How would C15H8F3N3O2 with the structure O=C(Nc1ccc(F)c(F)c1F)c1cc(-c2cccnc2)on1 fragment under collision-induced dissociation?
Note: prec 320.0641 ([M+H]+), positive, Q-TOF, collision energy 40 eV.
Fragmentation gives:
78.0348:42 79.0421:182 80.0495:84 92.0503:58 102.0347:37 104.0500:37 105.0454:74 106.0294:78 119.0609:90 129.0454:176 130.0292:27 147.0557:999
CCS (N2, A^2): 179.1
